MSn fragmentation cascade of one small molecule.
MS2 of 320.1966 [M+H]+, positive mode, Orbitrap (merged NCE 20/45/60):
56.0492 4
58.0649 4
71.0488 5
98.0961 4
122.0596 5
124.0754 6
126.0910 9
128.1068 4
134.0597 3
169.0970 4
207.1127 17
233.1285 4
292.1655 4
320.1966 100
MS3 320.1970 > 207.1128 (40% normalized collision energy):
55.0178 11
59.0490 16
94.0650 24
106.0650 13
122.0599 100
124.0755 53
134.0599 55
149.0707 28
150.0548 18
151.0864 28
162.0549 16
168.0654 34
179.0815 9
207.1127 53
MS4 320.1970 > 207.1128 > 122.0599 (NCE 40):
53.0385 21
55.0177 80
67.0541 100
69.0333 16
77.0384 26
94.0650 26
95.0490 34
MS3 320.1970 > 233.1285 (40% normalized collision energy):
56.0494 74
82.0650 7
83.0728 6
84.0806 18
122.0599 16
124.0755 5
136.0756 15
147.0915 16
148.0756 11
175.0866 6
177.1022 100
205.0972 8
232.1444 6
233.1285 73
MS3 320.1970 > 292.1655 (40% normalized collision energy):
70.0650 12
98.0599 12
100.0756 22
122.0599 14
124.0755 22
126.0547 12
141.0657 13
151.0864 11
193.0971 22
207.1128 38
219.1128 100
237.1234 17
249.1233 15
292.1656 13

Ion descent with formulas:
C17H26N3O3+ -(C6H11NO)-> C11H15N2O2+ -(C4H7NO)-> C7H8NO+
C17H26N3O3+ -(C4H9NO)-> C13H17N2O2+
C17H26N3O3+ -(C2H4)-> C15H22N3O3+
formula: C17H25N3O3
smiles: c12c(C(=O)N3CCCN(C4CCOC4)CC3)noc1CCCC2
